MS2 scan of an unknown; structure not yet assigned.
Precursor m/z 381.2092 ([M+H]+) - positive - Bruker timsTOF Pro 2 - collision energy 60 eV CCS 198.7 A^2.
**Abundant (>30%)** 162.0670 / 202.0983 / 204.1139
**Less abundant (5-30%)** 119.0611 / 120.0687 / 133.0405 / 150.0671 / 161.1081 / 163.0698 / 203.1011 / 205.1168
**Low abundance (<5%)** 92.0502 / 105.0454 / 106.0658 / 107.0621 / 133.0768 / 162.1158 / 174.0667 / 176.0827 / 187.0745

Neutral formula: C22H25FN4O
Compound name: 4-(4-fluorophenyl)-N-{[6-(pyrrolidin-1-yl)pyridin-3-yl]methyl}-1,2,3,6-tetrahydropyridine-1-carboxamide
In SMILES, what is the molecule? O=C(NCc1ccc(N2CCCC2)nc1)N1CC=C(c2ccc(F)cc2)CC1
